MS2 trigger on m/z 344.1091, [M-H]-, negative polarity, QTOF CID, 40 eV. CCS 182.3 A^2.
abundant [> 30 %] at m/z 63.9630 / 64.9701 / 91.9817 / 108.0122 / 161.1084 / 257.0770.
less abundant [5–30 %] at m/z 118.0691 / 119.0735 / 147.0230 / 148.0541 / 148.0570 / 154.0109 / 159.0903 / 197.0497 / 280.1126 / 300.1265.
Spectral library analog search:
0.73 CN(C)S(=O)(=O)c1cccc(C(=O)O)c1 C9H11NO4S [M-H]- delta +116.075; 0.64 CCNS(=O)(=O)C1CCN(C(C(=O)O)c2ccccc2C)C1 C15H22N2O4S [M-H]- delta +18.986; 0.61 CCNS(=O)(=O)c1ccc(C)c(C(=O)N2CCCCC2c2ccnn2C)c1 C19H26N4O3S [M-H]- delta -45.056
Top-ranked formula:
C14H20FN3O4S
Which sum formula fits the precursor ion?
C14H19FN3O4S-
Exercise: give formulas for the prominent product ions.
147.0230 C4H7N2O2S-; 108.0122 C2H6NO2S-; 91.9817 CH2NO2S-; 64.9701 HO2S-; 63.9630 O2S-
Any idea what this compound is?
4-{[4-(dimethylsulfamoyl)piperazin-1-yl]methyl}-3-fluorobenzoic acid
Any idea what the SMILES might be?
CN(C)S(=O)(=O)N1CCN(Cc2ccc(C(=O)O)cc2F)CC1
